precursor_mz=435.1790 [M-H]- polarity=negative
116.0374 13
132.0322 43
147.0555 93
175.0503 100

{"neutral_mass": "436.1859", "formula": "C22H24N6O4", "smiles": "c1(Nc2ccc(C(=O)OC)cc2)nc(Nc2cccc(OC)c2)nc(N2CCOCC2)n1", "instrument": "Orbitrap ID-X", "collision_energy": "NCE 60%"}
